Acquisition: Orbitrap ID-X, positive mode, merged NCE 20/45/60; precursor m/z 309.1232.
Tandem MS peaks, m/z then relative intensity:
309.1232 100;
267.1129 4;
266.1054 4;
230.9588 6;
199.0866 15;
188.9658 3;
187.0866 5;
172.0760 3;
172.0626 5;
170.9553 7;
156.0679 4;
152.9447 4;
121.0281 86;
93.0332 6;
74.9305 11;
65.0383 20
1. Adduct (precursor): [M+H]+
2. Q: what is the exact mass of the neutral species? 308.1161
3. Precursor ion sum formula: C18H17N2O3+
4. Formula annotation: C18H16N2O3
5. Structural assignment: c12c(cnn1-c1ccc(OC)cc1)C(=O)CC(c1ccco1)C2
6. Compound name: 6-(2-furyl)-1-(4-methoxyphenyl)-1,5,6,7-tetrahydro-4H-indazol-4-one
